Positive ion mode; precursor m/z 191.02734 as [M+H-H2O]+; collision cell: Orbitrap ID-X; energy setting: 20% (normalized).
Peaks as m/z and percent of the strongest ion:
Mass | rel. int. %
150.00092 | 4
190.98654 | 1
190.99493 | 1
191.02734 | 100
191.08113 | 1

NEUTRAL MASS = 208.0306
PRECURSOR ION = C9H7N2OS+
FORMULA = C9H8N2O2S
RDBE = 7
GROUPS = carboxylic acid, thiazole
SMILES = Cc1nc(-c2c[nH]cc2C(=O)O)cs1
